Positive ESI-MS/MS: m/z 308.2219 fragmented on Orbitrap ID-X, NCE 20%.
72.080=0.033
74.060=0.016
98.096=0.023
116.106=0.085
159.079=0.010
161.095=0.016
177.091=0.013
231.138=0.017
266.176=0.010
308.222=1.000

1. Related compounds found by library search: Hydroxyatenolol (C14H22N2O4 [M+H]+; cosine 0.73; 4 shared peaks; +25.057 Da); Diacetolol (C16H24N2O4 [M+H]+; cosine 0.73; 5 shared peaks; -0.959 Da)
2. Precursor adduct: [M+H]+
3. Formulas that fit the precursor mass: C16H31F2NS (+0.3 ppm), C18H29NO3 (-0.4 ppm), C11H26FN7O2 (+4.6 ppm); 7 CHNOPSFCl formulas within 5 ppm
4. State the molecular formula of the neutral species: C18H29NO3
5. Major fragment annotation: 116.106 C6H14NO+; 72.080 C4H10N+
6. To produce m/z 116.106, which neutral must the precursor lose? C12H16O2
7. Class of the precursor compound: Phenols / Tyrosols and derivatives
8. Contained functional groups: alcohol; secondary amine; benzene ring
9. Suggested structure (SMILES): CC(C)NCC(O)COc1ccc(CCOCC2CC2)cc1
10. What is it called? Levobetaxolol
